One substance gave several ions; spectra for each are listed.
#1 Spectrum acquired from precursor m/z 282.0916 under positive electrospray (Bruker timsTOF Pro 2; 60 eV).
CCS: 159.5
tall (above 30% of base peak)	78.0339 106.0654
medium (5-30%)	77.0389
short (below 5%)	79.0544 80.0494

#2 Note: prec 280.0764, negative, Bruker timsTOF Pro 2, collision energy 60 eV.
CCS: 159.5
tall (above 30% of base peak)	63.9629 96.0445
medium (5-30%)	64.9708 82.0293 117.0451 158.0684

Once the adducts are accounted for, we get 281.0843 from 282.0916 as [M+H]+; 281.0837 from 280.0764 as [M-H]-.
1. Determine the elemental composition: C12H15N3O3S
2. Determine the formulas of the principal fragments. from the [M-H]- precursor, 96.0445 C5H6NO-, 82.0293 C4H4NO-, 64.9708 HO2S-, 63.9629 O2S-
3. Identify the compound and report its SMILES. Cc1noc(C)c1S(=O)(=O)NC(C)c1ccccn1
